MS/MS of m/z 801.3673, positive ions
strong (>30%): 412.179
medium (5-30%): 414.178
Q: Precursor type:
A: [2M+Na]+
Q: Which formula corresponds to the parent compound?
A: C19H27N5O2S
Q: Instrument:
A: Bruker timsTOF Pro 2
Q: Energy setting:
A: 40 eV
Q: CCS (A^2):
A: 281.8
